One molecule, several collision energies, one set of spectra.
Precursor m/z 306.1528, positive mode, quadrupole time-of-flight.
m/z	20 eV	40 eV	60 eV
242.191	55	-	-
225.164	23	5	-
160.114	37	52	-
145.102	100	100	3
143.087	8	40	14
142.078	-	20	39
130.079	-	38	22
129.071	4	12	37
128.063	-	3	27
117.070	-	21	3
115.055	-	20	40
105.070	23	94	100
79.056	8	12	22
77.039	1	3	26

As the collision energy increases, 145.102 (C11H13+) gives way to 105.070 (C8H9+) as the dominant ion.
{"adduct": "[M+H]+", "fragments": "160.114 C11H14N+; 145.102 C11H13+; 143.087 C11H11+; 142.078 C11H10+; 130.079 C10H10+; 129.071 C10H9+; 128.063 C10H8+; 117.070 C9H9+", "formula": "C17H23NO2S", "smiles": "Cc1cccc(C2C(C)CN2S(=O)(=O)CC2CC23CC3)c1", "name": "3-methyl-2-(3-methylphenyl)-1-({spiro[2.2]pentan-1-yl}methanesulfonyl)azetidine"}
